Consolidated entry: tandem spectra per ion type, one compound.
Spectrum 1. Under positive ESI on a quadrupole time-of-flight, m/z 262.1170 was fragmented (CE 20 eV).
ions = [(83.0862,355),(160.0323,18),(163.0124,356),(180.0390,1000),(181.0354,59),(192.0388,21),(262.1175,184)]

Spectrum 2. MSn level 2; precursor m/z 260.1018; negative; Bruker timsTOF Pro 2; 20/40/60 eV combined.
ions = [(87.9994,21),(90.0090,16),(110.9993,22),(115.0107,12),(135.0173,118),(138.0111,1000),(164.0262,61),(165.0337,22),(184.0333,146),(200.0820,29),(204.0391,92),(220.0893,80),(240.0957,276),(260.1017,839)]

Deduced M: 261.1097 from 262.1170 as [M+H]+; 261.1091 from 260.1018 as [M-H]-.
{"formula": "C11H14F3N3O", "fragments": "from the [M+H]+ precursor, 180.0390 C5H5F3N3O+, 163.0124 C5H2F3N2O+, 83.0862 C6H11+", "smiles": "CC1(C)CCC1NC(=O)c1nc[nH]c1C(F)(F)F"}
